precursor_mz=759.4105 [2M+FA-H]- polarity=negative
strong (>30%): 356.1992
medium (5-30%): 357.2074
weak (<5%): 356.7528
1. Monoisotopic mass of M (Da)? 357.2052
2. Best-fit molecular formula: C20H27N3O3
3. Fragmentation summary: 356.1992 C20H26N3O3-
4. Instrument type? Bruker timsTOF Pro 2
5. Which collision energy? 40 eV
6. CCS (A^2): 273.4
